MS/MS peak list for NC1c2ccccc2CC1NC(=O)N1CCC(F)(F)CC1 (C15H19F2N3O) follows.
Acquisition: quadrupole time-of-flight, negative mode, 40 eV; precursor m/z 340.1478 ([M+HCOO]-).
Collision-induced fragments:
(80.050 9) <C5H6N->
(118.065 2) <C8H8N->
(123.057 13) <C6H7N2O->
(143.061 2) <C9H7N2->
(145.077 100) <C9H9N2->
(173.071 43) <C10H9N2O->
(274.134 20) <C15H17FN3O->
(294.144 6) <C15H18F2N3O->
